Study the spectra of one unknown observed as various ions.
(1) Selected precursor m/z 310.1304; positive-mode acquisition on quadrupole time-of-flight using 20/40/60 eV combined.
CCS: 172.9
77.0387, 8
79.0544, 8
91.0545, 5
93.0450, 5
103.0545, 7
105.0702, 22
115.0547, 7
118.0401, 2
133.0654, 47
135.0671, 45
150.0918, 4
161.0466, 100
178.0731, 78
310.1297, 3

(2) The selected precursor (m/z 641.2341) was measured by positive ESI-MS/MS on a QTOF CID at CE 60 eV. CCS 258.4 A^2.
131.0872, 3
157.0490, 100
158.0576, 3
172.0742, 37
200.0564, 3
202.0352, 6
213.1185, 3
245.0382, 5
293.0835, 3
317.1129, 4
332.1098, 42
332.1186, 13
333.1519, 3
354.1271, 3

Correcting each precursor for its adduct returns 309.1231 from 310.1304 as [M+H]+, 309.1224 from 641.2341 as [2M+Na]+.
formula	C16H15N5O2
fragments	from the [2M+Na]+ precursor, 200.0564 C9H6N5O+; 172.0742 C9H11NNaO+; 158.0576 C8H9NNaO+; 157.0490 C6H6N4Na+
name	3-[(1S,2R)-2-hydroxy-2,3-dihydro-1H-inden-1-yl]-1-{[1,2,4]triazolo[1,5-a]pyridin-2-yl}urea
smiles	O=C(Nc1nc2ccccn2n1)NC1c2ccccc2CC1O
